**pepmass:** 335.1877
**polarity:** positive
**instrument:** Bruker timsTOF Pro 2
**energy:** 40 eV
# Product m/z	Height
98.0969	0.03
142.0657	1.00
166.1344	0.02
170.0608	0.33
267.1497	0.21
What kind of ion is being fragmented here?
[M+H]+
Neutral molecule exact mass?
334.1794
Annotated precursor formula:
C20H23N4O+
Annotate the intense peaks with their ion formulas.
267.1497 C17H19N2O+, 170.0608 C11H8NO+, 142.0657 C10H8N+
m/z 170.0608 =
C11H8NO+
Neutral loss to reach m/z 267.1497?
C3H4N2
So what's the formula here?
C20H22N4O
Double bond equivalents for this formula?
12
Which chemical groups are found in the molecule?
amide, benzene ring, pyridine, piperidine, pyrazole
Structure, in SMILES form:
O=C(Cc1cccc2cccnc12)N1CCCCC1Cn1cccn1
